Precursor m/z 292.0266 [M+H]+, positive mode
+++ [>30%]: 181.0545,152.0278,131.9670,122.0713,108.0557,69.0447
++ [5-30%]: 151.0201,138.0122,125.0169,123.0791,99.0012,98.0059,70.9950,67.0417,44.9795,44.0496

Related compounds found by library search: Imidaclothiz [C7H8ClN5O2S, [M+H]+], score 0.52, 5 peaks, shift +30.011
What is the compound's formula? C8H10ClN5O3S
Elucidated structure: N1(C)COCN(Cc2cnc(Cl)s2)C1=N[N+](=O)[O-]
Structure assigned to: Thiamethoxam
MS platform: Orbitrap ID-X
Which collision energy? NCE 60%
